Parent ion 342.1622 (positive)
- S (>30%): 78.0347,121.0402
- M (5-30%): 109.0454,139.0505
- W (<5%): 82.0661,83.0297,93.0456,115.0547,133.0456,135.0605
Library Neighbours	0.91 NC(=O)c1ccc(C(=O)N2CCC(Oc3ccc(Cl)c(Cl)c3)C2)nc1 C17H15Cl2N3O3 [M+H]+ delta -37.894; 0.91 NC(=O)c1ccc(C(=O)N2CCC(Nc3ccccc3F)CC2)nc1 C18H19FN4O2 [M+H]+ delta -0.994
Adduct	[M+H]+
Formula	C19H20FN3O2
Diagnostic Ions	109.0454 = fluorobenzyl
Smiles	c1cc(C(N)=O)cnc1C(=O)N1CCC(Cc2cccc(F)c2)CC1
Name	6-{4-[(3-fluorophenyl)methyl]piperidine-1-carbonyl}pyridine-3-carboxamide
Instrument	Bruker timsTOF Pro 2
Collision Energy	60 eV
Ccs	190.5
